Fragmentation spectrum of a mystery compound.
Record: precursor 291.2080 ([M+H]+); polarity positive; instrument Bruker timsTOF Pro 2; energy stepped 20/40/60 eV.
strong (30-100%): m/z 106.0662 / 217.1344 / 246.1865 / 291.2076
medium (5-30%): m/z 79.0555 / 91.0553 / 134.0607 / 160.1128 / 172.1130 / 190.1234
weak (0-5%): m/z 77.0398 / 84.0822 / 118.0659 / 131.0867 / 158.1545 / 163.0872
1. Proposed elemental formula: C17H26N2O2
2. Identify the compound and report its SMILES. CC(C)COC1CCN(C(C(N)=O)c2ccccc2)CC1
